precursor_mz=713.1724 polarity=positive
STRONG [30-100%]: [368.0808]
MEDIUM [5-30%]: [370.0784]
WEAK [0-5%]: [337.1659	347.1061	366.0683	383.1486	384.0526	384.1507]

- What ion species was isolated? [2M+Na]+
- Which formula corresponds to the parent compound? C14H20ClN3O3S
- Which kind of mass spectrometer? Bruker timsTOF Pro 2
- Which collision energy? 20 eV
- CCS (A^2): 248.0
